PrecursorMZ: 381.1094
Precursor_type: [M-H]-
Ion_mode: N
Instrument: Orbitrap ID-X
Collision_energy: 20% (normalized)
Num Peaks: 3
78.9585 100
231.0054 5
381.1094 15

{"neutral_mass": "382.1181", "candidate_formulas": "C22H23O2PS (+2.7 ppm), C15H27ClF4S2 (-3.2 ppm), C18H23O7P (-3.8 ppm); 74 CHNOPSFCl formulas within 5 ppm", "formula": "C18H23O7P", "groups": "methoxy, phosphate, benzene ring", "name": "AMPPD", "smiles": "COC1(c2cccc(OP(=O)(O)O)c2)OOC12C1CC3CC(C1)CC2C3"}
